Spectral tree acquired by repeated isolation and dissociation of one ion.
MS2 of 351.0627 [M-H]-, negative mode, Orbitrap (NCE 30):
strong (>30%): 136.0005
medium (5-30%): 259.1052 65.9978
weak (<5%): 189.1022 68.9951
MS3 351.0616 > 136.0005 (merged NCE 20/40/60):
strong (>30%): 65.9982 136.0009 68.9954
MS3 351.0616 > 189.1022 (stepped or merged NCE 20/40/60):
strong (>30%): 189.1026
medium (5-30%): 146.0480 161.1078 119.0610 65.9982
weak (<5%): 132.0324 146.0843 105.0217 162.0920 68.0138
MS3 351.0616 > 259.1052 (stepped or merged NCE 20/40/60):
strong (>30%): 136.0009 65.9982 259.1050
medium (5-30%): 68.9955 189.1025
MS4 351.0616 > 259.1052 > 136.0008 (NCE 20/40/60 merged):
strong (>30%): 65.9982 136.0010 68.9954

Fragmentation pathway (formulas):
C13H14F3N2O4S- -(C9H13NO3S)-> C4HF3NO-
{"formula": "C13H15F3N2O4S", "smiles": "CC(C)CCNS(=O)(=O)c1ccc(-c2cc(C(F)(F)F)on2)o1", "name": "N-(3-METHYLBUTYL)-5-[5-(TRIFLUOROMETHYL)-1,2-OXAZOL-3-YL]FURAN-2-SULFONAMIDE"}
